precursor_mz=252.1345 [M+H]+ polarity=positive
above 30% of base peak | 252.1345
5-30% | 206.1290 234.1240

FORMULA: C12H17N3O3
SMILES: COc1cc(C)nc(N2CCCC(C(=O)O)C2)n1
INSTRUMENT: Orbitrap ID-X
COLLISION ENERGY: 20% (normalized)
